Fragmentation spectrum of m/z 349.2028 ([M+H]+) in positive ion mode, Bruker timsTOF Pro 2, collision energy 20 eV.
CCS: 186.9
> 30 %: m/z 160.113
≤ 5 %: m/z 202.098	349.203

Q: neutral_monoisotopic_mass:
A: 348.1950
Q: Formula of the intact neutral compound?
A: C21H24N4O
Q: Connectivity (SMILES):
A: Cc1ccn2cc(C(=O)N(C)Cc3ccccc3N3CCCC3)nc2c1
